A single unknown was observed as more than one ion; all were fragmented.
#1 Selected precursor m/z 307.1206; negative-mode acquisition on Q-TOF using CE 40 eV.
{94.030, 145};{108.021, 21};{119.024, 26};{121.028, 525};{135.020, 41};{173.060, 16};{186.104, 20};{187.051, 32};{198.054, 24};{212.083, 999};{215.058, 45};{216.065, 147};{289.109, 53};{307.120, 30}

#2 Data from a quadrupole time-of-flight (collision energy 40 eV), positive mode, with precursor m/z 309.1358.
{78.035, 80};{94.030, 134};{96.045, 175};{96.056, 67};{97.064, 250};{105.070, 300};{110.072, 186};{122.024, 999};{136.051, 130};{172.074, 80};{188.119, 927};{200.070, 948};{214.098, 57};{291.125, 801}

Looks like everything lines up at 308.1279 from 307.1206 as [M-H]-, 308.1285 from 309.1358 as [M+H]+ neutral.
Chemical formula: C17H16N4O2. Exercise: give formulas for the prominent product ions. from the [M-H]- precursor, 289.109 C17H13N4O-, 216.065 C10H8N4O2-, 215.058 C10H7N4O2-, 212.083 C12H10N3O-, 94.030 C5H4NO-. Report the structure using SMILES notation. O=C(Nc1cc(CCc2ccccc2)n[nH]1)c1ccc(O)nc1.
